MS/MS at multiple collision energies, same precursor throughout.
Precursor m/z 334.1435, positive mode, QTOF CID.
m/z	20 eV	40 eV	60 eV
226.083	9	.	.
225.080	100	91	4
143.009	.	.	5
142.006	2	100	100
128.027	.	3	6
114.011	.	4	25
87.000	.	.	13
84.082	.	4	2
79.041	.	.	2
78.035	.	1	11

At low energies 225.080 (C11H14ClN2O+) dominates the spectrum; 142.006 (C6H5ClNO+) does so at high energies.
ADDUCT: [M+H]+
FRAGMENTS: 225.080 C11H14ClN2O+, 142.006 C6H5ClNO+, 114.011 C5H5ClN+, 78.035 C5H4N+
FORMULA: C16H20ClN5O
SMILES: Cn1cc(Cl)cc1C(=O)N1CCCC1Cn1cc(C2CC2)nn1
